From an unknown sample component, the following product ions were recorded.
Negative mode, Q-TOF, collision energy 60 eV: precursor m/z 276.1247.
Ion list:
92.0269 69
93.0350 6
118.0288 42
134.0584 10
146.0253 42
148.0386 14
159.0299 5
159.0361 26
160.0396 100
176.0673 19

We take [M-H]-, so the intact neutral weighs 276.1247 + 1.0073 = 277.1320 Da.
For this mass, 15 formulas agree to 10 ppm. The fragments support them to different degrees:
C8H19N7O2S -0.4 ppm, 76%
C15H19NO4 +2.1 ppm, 87%
C13H16FN5O -6.9 ppm, 82%
C8H16FN7O3 +7.6 ppm, 72%
Fragments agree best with C15H19NO4, which has 7 rings plus double bonds and a +2.1 ppm error.
Taking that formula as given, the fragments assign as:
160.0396 C9H6NO2-, loss of C6H12O2
159.0299 C9H5NO2-, loss of C6H13O2
148.0386 C8H6NO2-, loss of C7H12O2
146.0253 C8H4NO2-, loss of C7H14O2
118.0288 C7H4NO-, loss of C8H14O3
93.0350 C6H5O-, loss of C9H13NO3
92.0269 C6H4O-, loss of C9H14NO3
Observed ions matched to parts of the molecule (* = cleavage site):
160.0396 *COc1ccc(C(=O)N(*)C)cc1
148.0386 *Oc1ccc(C(=O)N(*)C)cc1
146.0253 *Oc1ccc(C(=O)N(*)C)cc1
93.0350 *Oc1ccc(*)cc1
Verdict: O(CC1CC1)c1ccc(C(=O)N(C)C(C)C(=O)O)cc1 (formula C15H19NO4).
